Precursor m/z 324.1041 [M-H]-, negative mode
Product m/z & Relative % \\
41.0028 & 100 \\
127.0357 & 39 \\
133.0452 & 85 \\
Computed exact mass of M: 325.1114. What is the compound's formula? C19H16FNO3. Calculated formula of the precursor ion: C19H15FNO3-. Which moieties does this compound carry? carboxylic acid; secondary amine; benzene ring; furan; aryl fluoride. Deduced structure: O=C(O)c1ccc(CNCc2ccc(-c3ccccc3F)o2)cc1. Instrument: Orbitrap ID-X. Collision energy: NCE 60%.
